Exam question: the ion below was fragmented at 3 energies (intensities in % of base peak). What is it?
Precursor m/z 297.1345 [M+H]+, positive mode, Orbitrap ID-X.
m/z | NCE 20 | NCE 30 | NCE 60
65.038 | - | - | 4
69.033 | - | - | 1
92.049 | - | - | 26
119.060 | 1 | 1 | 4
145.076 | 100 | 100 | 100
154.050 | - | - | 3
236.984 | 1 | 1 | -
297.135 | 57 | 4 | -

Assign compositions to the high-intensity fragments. 145.076 C9H9N2+, 92.049 C6H6N+. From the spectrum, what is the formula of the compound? C16H16N4O2. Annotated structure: CC(NC(=O)c1cc(C2CC2)on1)c1nc2ccccc2[nH]1.
